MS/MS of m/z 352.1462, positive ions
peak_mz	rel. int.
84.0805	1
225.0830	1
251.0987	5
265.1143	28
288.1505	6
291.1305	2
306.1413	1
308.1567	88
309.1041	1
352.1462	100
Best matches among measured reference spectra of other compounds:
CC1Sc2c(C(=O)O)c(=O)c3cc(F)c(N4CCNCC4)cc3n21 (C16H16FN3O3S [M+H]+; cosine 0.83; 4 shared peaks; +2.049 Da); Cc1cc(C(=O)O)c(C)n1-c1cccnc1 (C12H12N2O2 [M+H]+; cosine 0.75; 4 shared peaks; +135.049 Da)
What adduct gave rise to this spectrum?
[M+H]+
Formula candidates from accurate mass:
C17H19F2N3O3 (-1.5 ppm), C13H26N3O4PS (+2.2 ppm), C12H17N9O4 (-4.1 ppm); 34 CHNOPSFCl formulas within 5 ppm
Provide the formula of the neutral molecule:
C17H19F2N3O3
Which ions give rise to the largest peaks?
308.1567 C16H20F2N3O+, 288.1505 C16H19FN3O+, 265.1143 C14H15F2N2O+, 251.0987 C13H13F2N2O+
In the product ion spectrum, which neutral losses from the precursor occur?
CO2 (carbon dioxide) to 308.1567
Which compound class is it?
Quinoline carboxylic acids
Structure, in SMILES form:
c1(F)c(N2CCNC(C)C2)c(F)cc2c(=O)c(C(=O)O)cn(CC)c12
Substance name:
lomefloxacin
Which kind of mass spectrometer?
Orbitrap ID-X
Which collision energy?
NCE 20
